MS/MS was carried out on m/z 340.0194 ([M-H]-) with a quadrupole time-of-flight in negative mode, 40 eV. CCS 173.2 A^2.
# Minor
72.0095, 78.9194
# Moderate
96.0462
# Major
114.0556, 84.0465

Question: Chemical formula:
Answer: C14H16BrNO4
Question: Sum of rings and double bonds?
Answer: 7
Question: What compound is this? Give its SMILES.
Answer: O1CCCC1C(=O)NC(CC(=O)O)c1cccc(Br)c1
